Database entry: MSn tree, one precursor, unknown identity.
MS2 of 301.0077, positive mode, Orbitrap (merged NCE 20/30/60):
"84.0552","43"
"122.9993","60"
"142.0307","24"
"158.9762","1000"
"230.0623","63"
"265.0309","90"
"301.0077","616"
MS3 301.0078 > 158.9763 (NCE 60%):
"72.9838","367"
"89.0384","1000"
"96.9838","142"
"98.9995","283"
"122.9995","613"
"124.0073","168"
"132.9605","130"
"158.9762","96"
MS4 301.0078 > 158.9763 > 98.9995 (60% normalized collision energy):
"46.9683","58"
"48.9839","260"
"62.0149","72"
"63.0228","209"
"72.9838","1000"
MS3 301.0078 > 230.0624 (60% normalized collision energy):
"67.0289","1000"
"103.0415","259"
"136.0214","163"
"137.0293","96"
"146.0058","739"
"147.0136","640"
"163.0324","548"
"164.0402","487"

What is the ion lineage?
C11H11Cl2N4S+ -(C4H6N4S)-> C7H5Cl2+ -(C2HCl)-> C5H4Cl+
C11H11Cl2N4S+ -(Cl2H)-> C11H10N4S+
adduct	[M+H]+
formula	C11H10Cl2N4S
smiles	Nc1cc(N)nc(SCc2ccc(Cl)c(Cl)c2)n1
